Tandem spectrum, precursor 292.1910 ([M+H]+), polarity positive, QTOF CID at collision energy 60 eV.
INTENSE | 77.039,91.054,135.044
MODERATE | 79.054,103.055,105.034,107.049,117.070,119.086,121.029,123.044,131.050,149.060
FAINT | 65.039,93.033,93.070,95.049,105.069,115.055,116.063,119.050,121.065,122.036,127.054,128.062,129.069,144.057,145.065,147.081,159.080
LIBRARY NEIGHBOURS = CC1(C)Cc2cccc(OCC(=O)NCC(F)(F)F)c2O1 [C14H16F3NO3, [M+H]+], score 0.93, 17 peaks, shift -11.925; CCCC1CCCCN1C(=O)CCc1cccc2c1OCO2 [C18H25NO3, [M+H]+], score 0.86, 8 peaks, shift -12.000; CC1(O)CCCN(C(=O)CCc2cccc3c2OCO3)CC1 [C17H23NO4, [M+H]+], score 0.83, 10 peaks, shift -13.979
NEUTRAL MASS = 291.1834
FORMULA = C17H25NO3
FRAGMENTS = 135.044 C8H7O2+; 131.050 C9H7O+; 119.086 C9H11+; 107.049 C7H7O+; 105.034 C7H5O+; 91.054 C7H7+; 79.054 C6H7+; 77.039 C6H5+
SMILES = CCC(C)(C)NC(=O)COc1cccc2c1OC(C)(C)C2
NAME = 2-[(2,2-dimethyl-2,3-dihydro-1-benzofuran-7-yl)oxy]-N-(2-methylbutan-2-yl)acetamide
